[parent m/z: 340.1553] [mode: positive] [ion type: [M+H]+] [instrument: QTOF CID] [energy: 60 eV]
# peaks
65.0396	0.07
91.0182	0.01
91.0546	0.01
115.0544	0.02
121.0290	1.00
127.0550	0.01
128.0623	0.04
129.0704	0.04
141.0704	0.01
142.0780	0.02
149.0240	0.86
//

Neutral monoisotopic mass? 339.1471
Which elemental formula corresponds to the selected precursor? C20H22NO4+
Note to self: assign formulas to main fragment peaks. 149.0240 C8H5O3+, 121.0290 C7H5O2+, 65.0396 C5H5+
The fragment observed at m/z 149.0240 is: C8H5O3+
Lost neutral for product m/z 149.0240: C12H17NO
Which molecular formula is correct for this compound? C20H21NO4
Q: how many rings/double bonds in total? 11
Functional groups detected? amide, alcohol, benzene ring, piperidine
What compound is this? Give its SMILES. O=C(c1ccc2c(c1)OCO2)N1CCC(c2ccccc2CO)CC1
Identity: {2-[1-(1,3-dioxaindane-5-carbonyl)piperidin-4-yl]phenyl}methanol
